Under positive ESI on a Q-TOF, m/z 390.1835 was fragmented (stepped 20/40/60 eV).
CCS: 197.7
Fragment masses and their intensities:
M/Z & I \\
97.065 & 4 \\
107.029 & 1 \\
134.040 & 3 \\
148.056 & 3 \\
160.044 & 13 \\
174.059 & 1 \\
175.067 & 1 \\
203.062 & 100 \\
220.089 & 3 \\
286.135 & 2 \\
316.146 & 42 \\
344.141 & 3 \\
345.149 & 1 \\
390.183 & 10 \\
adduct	[M+H]+
neutral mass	389.1751
formula	C20H24FN3O4
fragments	316.146 C17H19FN3O2+; 203.062 C11H8FN2O+; 160.044 C9H5FN2+
smiles	CCOC(=O)C(NC(=O)c1cc(C)n(-c2cccc(F)c2)n1)C1CCOCC1
name	ethyl 2-{[1-(3-fluorophenyl)-5-methyl-1H-pyrazol-3-yl]formamido}-2-(oxan-4-yl)acetate
